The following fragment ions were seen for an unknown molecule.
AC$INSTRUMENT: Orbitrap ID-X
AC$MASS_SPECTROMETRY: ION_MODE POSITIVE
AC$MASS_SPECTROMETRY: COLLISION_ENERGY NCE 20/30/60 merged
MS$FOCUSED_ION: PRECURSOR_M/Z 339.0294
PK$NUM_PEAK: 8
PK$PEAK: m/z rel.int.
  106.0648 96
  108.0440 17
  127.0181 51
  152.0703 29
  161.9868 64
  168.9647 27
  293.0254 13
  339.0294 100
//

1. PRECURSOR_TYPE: [M+H]+
2. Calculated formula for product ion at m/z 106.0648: C7H8N+
3. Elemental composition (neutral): C15H12Cl2N2O3
4. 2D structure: Clc1ccc(NC(=O)Nc2ccc(CC(=O)O)cc2)c(Cl)c1
